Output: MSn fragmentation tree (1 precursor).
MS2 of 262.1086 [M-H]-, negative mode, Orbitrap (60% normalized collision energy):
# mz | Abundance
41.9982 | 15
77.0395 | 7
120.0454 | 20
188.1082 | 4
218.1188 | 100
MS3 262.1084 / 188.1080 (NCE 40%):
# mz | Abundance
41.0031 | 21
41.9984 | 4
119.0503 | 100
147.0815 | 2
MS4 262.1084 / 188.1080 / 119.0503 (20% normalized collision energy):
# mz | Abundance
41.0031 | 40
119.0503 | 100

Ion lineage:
C14H16NO4-, minus C2H2O3 gives C12H14NO-
Formula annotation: C14H17NO4. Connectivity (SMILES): CC1(C)OCCC1NC(=O)c1ccc(C(=O)O)cc1.
